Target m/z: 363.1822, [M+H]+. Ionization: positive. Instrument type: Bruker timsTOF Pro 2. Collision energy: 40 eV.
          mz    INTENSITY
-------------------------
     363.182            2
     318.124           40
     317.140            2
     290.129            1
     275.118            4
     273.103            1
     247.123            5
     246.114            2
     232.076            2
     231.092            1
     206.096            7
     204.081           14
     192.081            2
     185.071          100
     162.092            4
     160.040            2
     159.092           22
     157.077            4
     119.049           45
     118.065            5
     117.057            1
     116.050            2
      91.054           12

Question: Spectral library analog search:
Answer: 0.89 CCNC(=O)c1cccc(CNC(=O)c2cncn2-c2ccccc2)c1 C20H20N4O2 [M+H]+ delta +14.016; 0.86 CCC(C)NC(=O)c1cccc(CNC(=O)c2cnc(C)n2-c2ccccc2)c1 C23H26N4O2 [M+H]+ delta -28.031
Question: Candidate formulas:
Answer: C14H27F4N2O2P (+0.8 ppm), C21H22N4O2 (+1.8 ppm), C16H30F4S2 (+6.7 ppm), C18H26N4O2S (-7.5 ppm), C13H29ClF2N4OS (+8.4 ppm); 67 CHNOPSFCl formulas within 10 ppm
Question: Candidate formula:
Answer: C21H22N4O2
Question: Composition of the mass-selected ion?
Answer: C21H23N4O2+
Question: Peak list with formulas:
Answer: 318.124 C19H16N3O2+, 185.071 C11H9N2O+, 119.049 C8H7O+
Question: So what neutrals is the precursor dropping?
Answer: C2H7N (dimethylamine or ethylamine) to 318.124
Question: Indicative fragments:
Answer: 91.054 = benzyl/tropylium
Question: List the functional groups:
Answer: amide; benzene ring; imidazole
Question: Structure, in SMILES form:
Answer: O=C(NCC)c1cccc(CNC(=O)c2cnc(C)n2-c2ccccc2)c1
